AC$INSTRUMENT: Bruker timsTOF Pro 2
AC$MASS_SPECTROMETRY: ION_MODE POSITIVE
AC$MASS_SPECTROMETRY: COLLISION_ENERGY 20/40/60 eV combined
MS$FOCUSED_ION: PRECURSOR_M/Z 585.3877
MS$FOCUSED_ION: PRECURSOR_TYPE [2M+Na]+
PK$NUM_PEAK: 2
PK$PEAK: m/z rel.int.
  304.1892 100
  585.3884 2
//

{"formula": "C16H27NO3", "precursor_ion": "C32H54N2NaO6+", "fragments": "304.1892 C16H27NNaO3+"}
